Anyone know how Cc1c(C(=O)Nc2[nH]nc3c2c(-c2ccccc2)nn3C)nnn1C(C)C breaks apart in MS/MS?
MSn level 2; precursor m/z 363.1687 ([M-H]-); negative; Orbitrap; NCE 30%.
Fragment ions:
41.9981 2
64.0062 3
79.0297 17
182.0718 7
195.0670 4
196.0748 4
197.0826 100
238.0727 6
363.1683 5
